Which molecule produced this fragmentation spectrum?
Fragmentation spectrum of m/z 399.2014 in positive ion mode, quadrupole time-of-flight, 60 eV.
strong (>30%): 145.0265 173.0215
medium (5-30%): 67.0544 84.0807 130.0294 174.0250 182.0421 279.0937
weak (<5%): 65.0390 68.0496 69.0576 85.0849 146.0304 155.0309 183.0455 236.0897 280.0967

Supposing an [M+H]+ ion, M works out to 399.2014 - 1.0073 = 398.1941 Da.
formula_candidates=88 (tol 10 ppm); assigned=C19H25F3N4O2; error=+2.9 ppm; rdbe=8
My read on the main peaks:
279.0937 C14H13F2N2O2+, loss of C5H13FN2
173.0215 C8H4F3O+, loss of C11H22N4O
145.0265 C7H4F3+, loss of C12H22N4O2
84.0807 C5H10N+, loss of C14H16F3N3O2; tetrahydropyridinium (piperidine type)
67.0544 C5H7+, loss of C14H19F3N4O2
Pretty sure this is NC(CNC(=O)NC1CCN(C(=O)c2ccccc2C(F)(F)F)CC1)C1CC1 - formula checks out as C19H25F3N4O2.
